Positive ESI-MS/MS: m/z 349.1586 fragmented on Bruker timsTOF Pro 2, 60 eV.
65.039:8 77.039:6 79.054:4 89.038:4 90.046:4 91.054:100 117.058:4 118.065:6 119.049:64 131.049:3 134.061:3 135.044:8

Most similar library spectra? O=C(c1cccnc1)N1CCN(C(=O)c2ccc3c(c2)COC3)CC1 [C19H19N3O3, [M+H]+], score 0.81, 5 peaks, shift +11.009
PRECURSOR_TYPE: [M+H]+
Monoisotopic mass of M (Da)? 348.1508
Formula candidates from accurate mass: C18H24N2O3S (+1.6 ppm), C15H28ClF3OS (+3.4 ppm), C15H20N6O4 (-9.4 ppm); 68 CHNOPSFCl formulas within 10 ppm
Q: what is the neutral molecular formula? C18H24N2O3S
Proposed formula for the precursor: C18H25N2O3S+
Which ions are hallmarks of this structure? 91.054 = benzyl/tropylium, 77.039 = phenyl
Molecule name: 3-{[(1S,5R,7R)-10,10-dimethyl-3,3-dioxo-3lambda6-thia-4-azatricyclo[5.2.1.0,1,5]decan-4-yl]methyl}benzamide
Suggested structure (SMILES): CC1(C)C2CCC13CS(=O)(=O)N(Cc1cccc(C(N)=O)c1)C3C2
